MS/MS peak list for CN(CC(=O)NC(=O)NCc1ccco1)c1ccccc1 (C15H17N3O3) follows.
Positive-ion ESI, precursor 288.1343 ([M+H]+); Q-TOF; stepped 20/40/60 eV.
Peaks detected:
MZ = [77.0389,81.0345,103.0567,104.0497,108.0809,120.0821,191.0759,191.0830]
rel_int = [3.3,13.4,2.4,6.6,2.6,100.0,6.0,25.5]
annotation = ["C6H5+","C5H5O+","C8H7+","C7H6N+","C7H10N+","C8H10N+","","C10H11N2O2+"]
CCS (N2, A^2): 167.2
